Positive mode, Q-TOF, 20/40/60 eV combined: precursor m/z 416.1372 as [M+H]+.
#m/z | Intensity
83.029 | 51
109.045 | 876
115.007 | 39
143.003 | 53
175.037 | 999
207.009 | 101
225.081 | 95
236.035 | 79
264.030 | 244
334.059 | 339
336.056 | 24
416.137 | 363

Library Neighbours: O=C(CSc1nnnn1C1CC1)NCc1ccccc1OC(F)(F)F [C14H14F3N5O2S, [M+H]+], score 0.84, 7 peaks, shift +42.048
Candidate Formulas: C17H20F3N5O2S (+2.3 ppm), C17H29ClF2NO2PS (-3.4 ppm), C19H21N5O4S (-3.6 ppm), C15H28F2N3O2PS2 (-7.1 ppm); 173 CHNOPSFCl formulas within 10 ppm
Formula: C17H20F3N5O2S
Fragments: 334.059 C11H11F3N5O2S+; 264.030 C10H9F3NO2S+; 236.035 C9H9F3NOS+; 225.081 C9H13N4OS+; 175.037 C8H6F3O+; 143.003 C3H3N4OS+; 115.007 C2H3N4S+
Rdbe: 9
Smiles: n1nnc(SCC(=O)NCc2ccccc2OC(F)(F)F)n1C1CCCCC1
